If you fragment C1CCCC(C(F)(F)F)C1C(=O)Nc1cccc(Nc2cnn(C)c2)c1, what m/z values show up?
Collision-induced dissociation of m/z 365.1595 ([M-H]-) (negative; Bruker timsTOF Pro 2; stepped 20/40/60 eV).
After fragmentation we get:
> 30 %: 305.142 [C18H17N4O-] 325.148 [C18H18FN4O-] 345.154 [C18H19F2N4O-] | 5–30 %: 277.147 310.126 [C17H15FN4O-] 365.160 [C18H20F3N4O-] | ≤ 5 %: 106.066 [C7H8N-] 154.067 [C8H9FNO-] 182.060 197.083 [C11H9N4-] 250.100 [C15H12N3O-] 250.136 262.122 278.131 [C17H16N3O-] 290.118 298.137
Collision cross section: 187.5
